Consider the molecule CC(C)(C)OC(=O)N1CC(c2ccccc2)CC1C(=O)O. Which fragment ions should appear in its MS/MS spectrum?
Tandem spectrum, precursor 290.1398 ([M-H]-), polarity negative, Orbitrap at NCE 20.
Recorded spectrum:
strong (>30%): 290.1387 [C16H20NO4-]
medium (5-30%): 73.0652 [C4H9O-] 112.0033 [C4H2NO3-] 142.0865 [C7H12NO2-] 190.0864 [C11H12NO2-] 216.0655 [C12H10NO3-]
weak (<5%): 144.0810 [C10H10N-]
